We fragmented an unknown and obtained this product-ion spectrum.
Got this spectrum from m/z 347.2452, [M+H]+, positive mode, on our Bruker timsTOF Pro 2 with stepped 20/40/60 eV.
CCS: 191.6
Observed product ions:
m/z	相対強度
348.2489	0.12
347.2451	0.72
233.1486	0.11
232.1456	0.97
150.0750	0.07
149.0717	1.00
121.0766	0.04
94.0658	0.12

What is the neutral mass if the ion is [M+H]+? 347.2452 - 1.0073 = 346.2379 Da.
Formula: C19H30N4O2, +3.0 ppm, RDBE 7 (one of 15 candidates at 10 ppm).
Reading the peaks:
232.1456 C13H18N3O+, loss of C6H13NO
149.0717 C8H9N2O+, loss of C11H22N2O
121.0766 C7H9N2+, loss of C12H22N2O2
94.0658 C6H8N+, loss of C13H23N3O2
Each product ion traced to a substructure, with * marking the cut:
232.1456 *CC1CCCN1C(=O)c1ccc(N(C)C)nc1
149.0717 *C(=O)c1ccc(N(C)C)nc1
121.0766 *c1ccc(N(C)C)nc1
Conclusion: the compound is CC1CN(CC2CCCN2C(=O)c2ccc(N(C)C)nc2)CC(C)O1, formula C19H30N4O2.
